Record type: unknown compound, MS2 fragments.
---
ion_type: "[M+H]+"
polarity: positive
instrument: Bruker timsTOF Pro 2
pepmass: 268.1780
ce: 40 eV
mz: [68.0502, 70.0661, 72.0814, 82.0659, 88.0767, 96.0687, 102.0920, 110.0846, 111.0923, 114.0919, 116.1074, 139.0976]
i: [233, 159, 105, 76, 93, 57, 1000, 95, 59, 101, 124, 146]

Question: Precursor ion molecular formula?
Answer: C12H22N5O2+
Question: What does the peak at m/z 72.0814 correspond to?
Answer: C4H10N+
Question: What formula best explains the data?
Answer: C12H21N5O2
Question: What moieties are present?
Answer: lactam; methoxy; tertiary amine
Question: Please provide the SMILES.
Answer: COCCN1CCCN(Cc2cn(C)nn2)CC1=O
